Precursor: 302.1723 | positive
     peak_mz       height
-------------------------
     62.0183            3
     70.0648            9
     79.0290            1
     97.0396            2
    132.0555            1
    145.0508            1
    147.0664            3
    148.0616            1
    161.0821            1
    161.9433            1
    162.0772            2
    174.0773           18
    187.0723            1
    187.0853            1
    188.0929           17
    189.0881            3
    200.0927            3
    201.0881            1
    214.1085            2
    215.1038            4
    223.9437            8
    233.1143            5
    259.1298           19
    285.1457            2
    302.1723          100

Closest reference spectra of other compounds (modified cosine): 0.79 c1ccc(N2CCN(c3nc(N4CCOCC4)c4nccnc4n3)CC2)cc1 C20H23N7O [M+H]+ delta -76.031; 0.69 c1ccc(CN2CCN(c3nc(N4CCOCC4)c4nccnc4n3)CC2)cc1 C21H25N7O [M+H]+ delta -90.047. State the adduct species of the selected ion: [M+NH4]+. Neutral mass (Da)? 284.1386. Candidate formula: C14H16N6O. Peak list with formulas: 189.0881 C8H9N6+; 174.0773 C8H8N5+. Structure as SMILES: Cn1ncc2c(Nc3ccccc3)nc(NCCO)nc21. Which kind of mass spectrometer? Orbitrap ID-X, MSn scans merged into one pseudo-MS2. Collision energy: merged NCE 20/40/60.
